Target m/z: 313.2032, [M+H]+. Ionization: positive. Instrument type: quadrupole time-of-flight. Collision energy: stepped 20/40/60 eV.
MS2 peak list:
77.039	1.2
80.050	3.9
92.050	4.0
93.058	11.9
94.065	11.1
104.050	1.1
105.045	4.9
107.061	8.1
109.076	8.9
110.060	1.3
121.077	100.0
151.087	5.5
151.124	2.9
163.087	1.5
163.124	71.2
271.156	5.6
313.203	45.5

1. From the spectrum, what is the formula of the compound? C18H24N4O
2. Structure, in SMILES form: N(C(C)=O)c1cccc(NCc2ccc(N(C)C(C)C)nc2)c1
